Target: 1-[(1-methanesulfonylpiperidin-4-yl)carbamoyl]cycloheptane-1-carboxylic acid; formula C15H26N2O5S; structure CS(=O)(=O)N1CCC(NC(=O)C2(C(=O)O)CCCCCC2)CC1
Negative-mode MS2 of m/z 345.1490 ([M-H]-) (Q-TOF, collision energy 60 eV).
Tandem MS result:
dominant: 78.987 [CH3O2S-]	93.997 [CH4NO2S-]	139.113	140.108 [C8H14NO-]	223.180 [C13H23N2O-]
intermediate: 63.963 [O2S-]	70.066 [C4H8N-]	166.124 [C10H16NO-]	177.067 [C9H9N2O2-]	194.156 [C12H20NO-]	221.166 [C13H21N2O-]
CCS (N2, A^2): 179.5
